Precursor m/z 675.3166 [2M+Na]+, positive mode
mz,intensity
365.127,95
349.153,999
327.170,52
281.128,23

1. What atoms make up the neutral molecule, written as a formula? C19H22N2O3
2. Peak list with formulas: 349.153 C19H22N2NaO3+
3. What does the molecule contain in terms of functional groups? amide; benzene ring
4. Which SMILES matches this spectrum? N(C(=O)CC)c1cccc(C(=O)Nc2cccc(COCC)c2)c1
5. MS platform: Bruker timsTOF Pro 2
6. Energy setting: 20 eV
7. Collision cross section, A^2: 248.2
